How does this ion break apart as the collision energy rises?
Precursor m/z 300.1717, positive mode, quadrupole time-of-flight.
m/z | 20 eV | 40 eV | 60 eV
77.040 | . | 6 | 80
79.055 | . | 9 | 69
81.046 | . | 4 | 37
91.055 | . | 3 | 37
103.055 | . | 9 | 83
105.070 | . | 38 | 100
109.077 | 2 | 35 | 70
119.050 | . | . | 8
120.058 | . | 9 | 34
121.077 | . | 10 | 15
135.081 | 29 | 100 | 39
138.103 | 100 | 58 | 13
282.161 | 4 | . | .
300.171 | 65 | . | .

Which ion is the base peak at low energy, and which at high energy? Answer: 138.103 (C7H12N3+) and 105.070 (C8H9+), respectively.
1. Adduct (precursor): [M+H]+
2. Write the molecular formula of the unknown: C17H21N3O2
3. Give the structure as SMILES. COc1cccc(C(C)C(=O)N2CCC(c3ccn[nH]3)C2)c1
4. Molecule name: 2-(3-methoxyphenyl)-1-[3-(1H-pyrazol-5-yl)pyrrolidin-1-yl]propan-1-one
